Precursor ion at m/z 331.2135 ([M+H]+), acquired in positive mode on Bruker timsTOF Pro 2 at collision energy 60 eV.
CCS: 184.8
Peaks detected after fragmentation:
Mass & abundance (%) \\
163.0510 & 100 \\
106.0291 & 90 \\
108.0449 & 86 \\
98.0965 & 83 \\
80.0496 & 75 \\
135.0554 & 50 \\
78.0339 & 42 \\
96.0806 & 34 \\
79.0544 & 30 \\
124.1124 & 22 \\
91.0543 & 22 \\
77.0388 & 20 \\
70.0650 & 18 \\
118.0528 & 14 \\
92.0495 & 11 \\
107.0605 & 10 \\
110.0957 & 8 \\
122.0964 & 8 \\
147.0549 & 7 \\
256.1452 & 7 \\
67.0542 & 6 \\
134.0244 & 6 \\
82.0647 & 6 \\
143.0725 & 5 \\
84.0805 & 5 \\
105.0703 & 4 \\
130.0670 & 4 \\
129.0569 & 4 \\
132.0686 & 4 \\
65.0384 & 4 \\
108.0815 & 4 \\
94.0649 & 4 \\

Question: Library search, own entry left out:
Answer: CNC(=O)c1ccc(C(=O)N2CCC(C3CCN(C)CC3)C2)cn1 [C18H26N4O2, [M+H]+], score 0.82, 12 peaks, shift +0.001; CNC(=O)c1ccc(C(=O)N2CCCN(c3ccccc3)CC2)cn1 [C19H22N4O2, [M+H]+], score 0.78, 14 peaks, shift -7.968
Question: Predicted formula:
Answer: C18H26N4O2
Question: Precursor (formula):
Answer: C18H27N4O2+
Question: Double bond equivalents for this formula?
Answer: 8
Question: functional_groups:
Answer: amide; tertiary amine; pyridine; pyrrolidine
Question: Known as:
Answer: 5-{1'-ethyl-[2,2'-bipyrrolidine]-1-carbonyl}-N-methylpyridine-2-carboxamide
Question: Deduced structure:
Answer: CCN1CCCC1C1CCCN1C(=O)c1ccc(C(=O)NC)nc1
